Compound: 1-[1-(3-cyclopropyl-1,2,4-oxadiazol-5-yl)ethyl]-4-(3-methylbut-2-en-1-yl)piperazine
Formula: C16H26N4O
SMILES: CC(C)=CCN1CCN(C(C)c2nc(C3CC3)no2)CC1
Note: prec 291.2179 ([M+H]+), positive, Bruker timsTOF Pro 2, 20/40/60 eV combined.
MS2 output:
69.070 48 C5H9+
84.068 26 C4H8N2+
84.081 93 C5H10N+
111.092 35 C6H11N2+
113.108 361 C6H13N2+
125.108 25 C7H13N2+
138.116 33 C8H14N2+
181.171 999 C11H21N2+
291.219 107 C16H27N4O+
